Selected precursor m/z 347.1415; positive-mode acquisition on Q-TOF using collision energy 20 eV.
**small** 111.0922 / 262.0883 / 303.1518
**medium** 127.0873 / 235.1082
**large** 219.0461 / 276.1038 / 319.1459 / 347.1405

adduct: [M+H]+
neutral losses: CO (carbon monoxide) to 319.1459
formula: C18H19FN2O4
rdbe: 10
groups: amide; lactam; benzene ring; furan; aryl fluoride
smiles: CC1C(=O)NCCCN1C(=O)c1ccc(COc2ccc(F)cc2)o1
name: 4-{5-[(4-fluorophenoxy)methyl]furan-2-carbonyl}-3-methyl-1,4-diazepan-2-one
